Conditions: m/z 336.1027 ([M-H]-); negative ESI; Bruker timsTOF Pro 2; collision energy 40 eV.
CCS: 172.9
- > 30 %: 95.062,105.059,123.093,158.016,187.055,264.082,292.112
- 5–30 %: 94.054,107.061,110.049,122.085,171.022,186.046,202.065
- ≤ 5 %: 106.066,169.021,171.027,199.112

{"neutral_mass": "337.1096", "precursor_ion": "C15H18N3O4S-", "formula": "C15H19N3O4S", "groups": "carboxylic acid; aniline nitrogen; sulfonamide; benzene ring; pyrazole", "smiles": "OC(=O)c1cc(NS(=O)(=O)c2c(C)nn(CC)c2C)ccc1C"}
